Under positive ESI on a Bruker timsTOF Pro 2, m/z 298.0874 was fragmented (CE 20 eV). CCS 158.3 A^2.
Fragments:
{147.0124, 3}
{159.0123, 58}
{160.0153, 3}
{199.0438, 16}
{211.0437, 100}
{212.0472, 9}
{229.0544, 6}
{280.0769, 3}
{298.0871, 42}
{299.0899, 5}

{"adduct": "[M+H]+", "neutral_mass": "297.0793", "precursor_ion": "C12H14ClFN5O+", "fragments": "211.0437 C10H9ClFN2+, 199.0438 C9H9ClFN2+, 159.0123 C6H5ClFN2+", "formula": "C12H13ClFN5O", "rdbe": "8", "groups": "alcohol; aniline nitrogen; pyridine; pyrrolidine; aryl fluoride; aryl chloride", "smiles": "OC1(Cn2ccnn2)CCN(c2ncc(Cl)cc2F)C1"}
